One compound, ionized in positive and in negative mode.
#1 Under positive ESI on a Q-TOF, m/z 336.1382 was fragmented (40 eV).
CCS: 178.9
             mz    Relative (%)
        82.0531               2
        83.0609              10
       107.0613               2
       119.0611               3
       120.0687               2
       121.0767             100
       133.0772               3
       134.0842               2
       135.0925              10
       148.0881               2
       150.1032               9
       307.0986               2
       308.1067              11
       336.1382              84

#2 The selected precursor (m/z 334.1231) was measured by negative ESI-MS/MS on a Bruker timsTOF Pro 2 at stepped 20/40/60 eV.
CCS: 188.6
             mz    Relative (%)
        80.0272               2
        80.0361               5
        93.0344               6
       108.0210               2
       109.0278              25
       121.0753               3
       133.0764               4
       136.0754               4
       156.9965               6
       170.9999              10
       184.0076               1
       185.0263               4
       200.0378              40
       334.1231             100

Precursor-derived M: 335.1309 from 336.1382 as [M+H]+; 335.1304 from 334.1231 as [M-H]-.
Molecular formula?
C16H21N3O3S
Which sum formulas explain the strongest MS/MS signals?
from the [M-H]- precursor, 200.0378 C8H10NO3S-, 185.0263 C8H9O3S-, 156.9965 C6H5O3S-, 133.0764 C8H9N2-, 93.0344 C6H5O-
Compound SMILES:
c1cnc2n1CCC(CNS(=O)(=O)c1cccc(OCC)c1)C2
